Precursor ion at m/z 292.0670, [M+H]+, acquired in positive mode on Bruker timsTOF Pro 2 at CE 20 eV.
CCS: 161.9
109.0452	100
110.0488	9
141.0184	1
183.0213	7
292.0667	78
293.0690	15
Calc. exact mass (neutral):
291.0590
Formula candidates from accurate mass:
C11H9N5O5 (-2.2 ppm), C12H10FN5OS (+2.5 ppm), C9H8F3N5O3 (+6.2 ppm), C7H19ClN3O3PS (+8.2 ppm); 47 CHNOPSFCl formulas within 10 ppm
So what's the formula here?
C12H10FN5OS
State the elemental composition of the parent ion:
C12H11FN5OS+
Formula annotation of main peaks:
183.0213 C5H5N5OS+; 109.0452 C7H6F+
Which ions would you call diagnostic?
109.0452 = fluorobenzyl
Predicted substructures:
thioether, benzene ring, aryl fluoride
Q: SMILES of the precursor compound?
Cc1nn2c(SCc3cccc(F)c3)nnc2nc1O
